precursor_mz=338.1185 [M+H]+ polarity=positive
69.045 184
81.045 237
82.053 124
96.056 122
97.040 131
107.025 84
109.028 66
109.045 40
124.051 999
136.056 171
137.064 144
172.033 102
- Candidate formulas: C15H17ClFN5O (+2.0 ppm), C10H19F4N3O3S (+8.6 ppm), C16H20NO5P (+9.8 ppm); 66 CHNOPSFCl formulas within 10 ppm
- Deduce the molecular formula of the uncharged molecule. C15H17ClFN5O
- Exercise: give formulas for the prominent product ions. 137.064 C8H8FN+, 136.056 C8H7FN+, 124.051 C5H6N3O+, 97.040 C4H5N2O+, 69.045 C3H5N2+
- Which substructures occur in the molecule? aniline nitrogen; urea; benzene ring; piperazine; pyrazole; aryl fluoride; aryl chloride
- Structure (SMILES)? O=C(Nc1cnn(C)c1)N1CCN(c2ccc(F)cc2Cl)CC1
- MS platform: Bruker timsTOF Pro 2
- CE: 60 eV
- Collision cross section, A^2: 188.3
